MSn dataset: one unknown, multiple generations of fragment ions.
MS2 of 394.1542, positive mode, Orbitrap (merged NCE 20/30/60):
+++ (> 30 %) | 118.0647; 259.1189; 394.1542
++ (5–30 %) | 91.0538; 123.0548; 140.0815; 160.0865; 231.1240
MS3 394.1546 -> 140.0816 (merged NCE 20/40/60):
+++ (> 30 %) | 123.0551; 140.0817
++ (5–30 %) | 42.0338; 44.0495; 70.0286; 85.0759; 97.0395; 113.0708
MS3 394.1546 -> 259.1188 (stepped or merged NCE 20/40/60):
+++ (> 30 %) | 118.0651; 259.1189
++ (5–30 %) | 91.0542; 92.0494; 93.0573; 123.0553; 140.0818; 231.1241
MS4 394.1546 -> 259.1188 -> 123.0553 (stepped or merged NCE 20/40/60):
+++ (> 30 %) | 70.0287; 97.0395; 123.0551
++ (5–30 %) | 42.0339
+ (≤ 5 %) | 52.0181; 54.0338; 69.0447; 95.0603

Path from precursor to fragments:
C17H24N5O4S+ -(C11H14N2O3S)-> C6H10N3O+
C17H24N5O4S+ -(C4H9NO2S)-> C13H15N4O2+ -(C7H8N2O)-> C6H7N2O+
Question: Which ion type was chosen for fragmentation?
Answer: [M+H]+
Question: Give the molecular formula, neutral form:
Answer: C17H23N5O4S
Question: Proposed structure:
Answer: CC1N=C(C(=O)NCCN2CCS(=O)(=O)CC2)NN(c2ccccc2)C1=O
